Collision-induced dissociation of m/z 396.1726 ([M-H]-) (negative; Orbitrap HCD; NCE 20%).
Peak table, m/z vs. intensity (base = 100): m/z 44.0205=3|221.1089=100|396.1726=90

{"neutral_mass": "397.1802", "formula": "C22H24FN3O3", "smiles": "N1CCOc2ccccc2C1C(=O)N1CCC(NC(=O)c2ccc(F)cc2)CC1"}
